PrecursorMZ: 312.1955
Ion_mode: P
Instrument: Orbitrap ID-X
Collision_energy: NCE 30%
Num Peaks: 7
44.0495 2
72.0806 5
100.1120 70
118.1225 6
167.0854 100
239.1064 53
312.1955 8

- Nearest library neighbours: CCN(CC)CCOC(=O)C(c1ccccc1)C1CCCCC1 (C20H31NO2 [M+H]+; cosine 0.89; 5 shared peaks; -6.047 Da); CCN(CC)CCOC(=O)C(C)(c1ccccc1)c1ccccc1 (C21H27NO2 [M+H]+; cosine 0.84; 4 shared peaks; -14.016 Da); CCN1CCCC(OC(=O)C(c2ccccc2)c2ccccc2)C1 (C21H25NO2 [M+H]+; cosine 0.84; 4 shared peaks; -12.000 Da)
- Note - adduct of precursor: [M+H]+
- Write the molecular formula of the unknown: C20H25NO2
- Equivalents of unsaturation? 9
- Chemical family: Benzene and substituted derivatives / Diphenylmethanes
- Exam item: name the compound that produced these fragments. adiphenine
- Suggested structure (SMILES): CCN(CC)CCOC(=O)C(c1ccccc1)c1ccccc1
